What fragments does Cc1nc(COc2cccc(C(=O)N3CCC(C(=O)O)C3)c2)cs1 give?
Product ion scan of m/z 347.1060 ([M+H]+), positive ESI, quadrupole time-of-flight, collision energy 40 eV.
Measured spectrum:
112.022: 100 (C5H6NS+); 70.995: 25; 232.043: 25 (C12H10NO2S+); 204.048: 9 (C11H10NOS+); 163.021: 9; 176.053: 8 (C10H10NS+); 114.017: 6 (C4H4NO3+); 121.028: 5 (C7H5O2+); 147.044: 4 (C9H7O2+); 191.016: 3
